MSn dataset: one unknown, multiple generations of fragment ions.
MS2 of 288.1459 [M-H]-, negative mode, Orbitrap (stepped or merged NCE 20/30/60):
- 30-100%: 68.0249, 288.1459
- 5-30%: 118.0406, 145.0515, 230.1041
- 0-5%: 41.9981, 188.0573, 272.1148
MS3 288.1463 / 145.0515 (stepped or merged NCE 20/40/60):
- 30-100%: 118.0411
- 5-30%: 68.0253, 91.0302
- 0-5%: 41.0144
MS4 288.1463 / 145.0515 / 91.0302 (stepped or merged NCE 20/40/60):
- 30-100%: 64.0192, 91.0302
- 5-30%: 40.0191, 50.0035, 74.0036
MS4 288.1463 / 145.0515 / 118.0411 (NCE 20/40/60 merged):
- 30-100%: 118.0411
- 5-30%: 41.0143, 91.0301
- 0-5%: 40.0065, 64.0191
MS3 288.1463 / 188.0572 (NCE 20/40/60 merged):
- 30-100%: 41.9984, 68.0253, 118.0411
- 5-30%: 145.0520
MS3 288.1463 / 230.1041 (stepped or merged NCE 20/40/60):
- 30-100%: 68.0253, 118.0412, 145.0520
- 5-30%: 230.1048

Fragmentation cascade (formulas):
C14H18N5O2-, minus C7H13NO2 gives C7H5N4-, minus C2H2N2 gives C5H3N2-
C14H18N5O2-, minus C7H13NO2 gives C7H5N4-, minus CHN gives C6H4N3-
C14H18N5O2-, minus C6H12O gives C8H6N5O-
C14H18N5O2-, minus C3H6O gives C11H12N5O-
1. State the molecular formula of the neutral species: C14H19N5O2
2. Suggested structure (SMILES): c1(C(=O)NC(C)(C)C(C)(C)O)ccc(-n2cncn2)nc1
